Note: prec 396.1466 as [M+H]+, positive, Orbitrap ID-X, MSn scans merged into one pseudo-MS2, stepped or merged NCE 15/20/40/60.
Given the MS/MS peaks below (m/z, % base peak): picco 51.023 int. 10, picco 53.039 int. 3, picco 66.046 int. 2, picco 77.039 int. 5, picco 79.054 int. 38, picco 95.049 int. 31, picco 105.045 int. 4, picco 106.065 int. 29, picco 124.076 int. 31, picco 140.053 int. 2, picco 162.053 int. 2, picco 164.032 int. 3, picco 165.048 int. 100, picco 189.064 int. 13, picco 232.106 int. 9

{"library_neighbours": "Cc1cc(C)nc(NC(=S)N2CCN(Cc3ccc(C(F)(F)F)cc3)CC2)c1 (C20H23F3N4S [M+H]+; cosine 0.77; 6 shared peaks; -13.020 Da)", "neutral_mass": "395.1392", "formula": "C18H20F3N5S", "precursor_ion": "C18H21F3N5S+", "fragments": "232.106 C10H13F3N3+; 189.064 C8H8F3N2+; 165.048 C8H9N2S+; 106.065 C7H8N+; 51.023 C4H3+", "class": "Diazinanes / Piperazines", "smiles": "S=C(Nc1cc(C)cc(C)n1)N1CCN(c2ccc(C(F)(F)F)cn2)CC1"}
